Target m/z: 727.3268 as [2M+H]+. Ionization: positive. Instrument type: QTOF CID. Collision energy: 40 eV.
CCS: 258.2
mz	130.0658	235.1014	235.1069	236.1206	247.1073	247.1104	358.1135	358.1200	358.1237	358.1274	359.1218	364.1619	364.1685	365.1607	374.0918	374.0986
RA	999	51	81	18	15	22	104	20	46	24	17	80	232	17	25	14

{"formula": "C21H21N3O3", "fragments": "235.1069 C12H15N2O3+, 130.0658 C9H8N+", "smiles": "COc1ccccc1N1CC(C(=O)NCc2cc3ccccc3[nH]2)CC1=O"}
